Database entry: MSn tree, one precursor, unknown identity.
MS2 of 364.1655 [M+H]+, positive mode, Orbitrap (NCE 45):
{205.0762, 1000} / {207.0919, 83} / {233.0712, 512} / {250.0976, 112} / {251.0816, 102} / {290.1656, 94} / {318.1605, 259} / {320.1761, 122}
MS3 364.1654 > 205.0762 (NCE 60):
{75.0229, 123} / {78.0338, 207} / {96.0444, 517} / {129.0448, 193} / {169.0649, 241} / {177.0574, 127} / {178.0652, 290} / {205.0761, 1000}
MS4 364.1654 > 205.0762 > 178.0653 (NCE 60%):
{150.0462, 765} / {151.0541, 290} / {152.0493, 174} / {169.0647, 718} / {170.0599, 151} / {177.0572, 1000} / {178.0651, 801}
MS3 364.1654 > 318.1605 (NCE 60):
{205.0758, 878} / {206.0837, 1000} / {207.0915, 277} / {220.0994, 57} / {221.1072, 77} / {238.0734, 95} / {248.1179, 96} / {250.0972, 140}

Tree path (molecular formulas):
C21H22N3O3+ -(C7H13NO3)-> C14H9N2+ -(CHN)-> C13H8N+
C21H22N3O3+ -(CH2O2)-> C20H20N3O+
Q: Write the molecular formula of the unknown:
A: C21H21N3O3
Q: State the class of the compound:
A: Carboxylic acids and derivatives / Amino acids, peptides, and analogues
Q: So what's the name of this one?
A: (S)-4-methyl-2-(2-(pyridin-2-yl)quinoline-4-carboxamido)pentanoic acid
Q: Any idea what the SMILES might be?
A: CC(C)CC(NC(=O)c1cc(-c2ccccn2)nc2ccccc12)C(=O)O
